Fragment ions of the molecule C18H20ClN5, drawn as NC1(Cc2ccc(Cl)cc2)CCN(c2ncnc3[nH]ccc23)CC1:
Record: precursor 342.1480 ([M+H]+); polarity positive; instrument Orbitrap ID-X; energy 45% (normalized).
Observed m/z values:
'342.1476' '53'; '325.1214' '23'; '201.1135' '81'; '147.0664' '1000'; '135.0665' '31'; '125.0151' '21'
